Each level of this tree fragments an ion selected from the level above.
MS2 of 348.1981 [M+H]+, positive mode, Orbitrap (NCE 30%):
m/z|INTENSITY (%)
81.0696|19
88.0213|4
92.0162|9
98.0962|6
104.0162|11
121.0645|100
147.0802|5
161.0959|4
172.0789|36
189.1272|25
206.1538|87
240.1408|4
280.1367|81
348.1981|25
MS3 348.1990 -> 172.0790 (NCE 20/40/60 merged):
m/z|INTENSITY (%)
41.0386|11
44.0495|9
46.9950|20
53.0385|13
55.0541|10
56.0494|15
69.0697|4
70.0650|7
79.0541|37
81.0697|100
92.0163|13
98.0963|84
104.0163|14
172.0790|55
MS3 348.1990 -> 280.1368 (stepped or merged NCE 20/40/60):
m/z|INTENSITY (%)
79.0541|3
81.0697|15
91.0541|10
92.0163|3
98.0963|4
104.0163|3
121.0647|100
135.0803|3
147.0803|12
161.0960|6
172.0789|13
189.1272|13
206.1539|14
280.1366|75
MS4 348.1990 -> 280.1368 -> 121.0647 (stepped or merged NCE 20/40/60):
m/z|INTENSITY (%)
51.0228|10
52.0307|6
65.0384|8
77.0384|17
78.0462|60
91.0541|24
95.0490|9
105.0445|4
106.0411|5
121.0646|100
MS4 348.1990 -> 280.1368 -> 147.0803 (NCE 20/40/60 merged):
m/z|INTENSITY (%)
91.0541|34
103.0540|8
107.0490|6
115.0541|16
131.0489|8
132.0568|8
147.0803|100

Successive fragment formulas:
C20H30NO2S+ -(C12H16O)-> C8H14NOS+
C20H30NO2S+ -(C5H8)-> C15H22NO2S+ -(C7H13NOS)-> C8H9O+
C20H30NO2S+ -(C5H8)-> C15H22NO2S+ -(C5H11NOS)-> C10H11O+
Formula	C20H29NO2S
Smiles	COc1ccc(C2CCCCN(C(=O)CSC3CCCC3)C2)cc1
